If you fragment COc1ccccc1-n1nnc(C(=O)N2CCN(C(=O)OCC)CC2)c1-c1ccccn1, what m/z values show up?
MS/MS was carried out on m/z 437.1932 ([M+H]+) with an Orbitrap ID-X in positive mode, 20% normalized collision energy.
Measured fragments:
437.1929 91; 279.0877 35; 251.0810 100; 236.0574 34
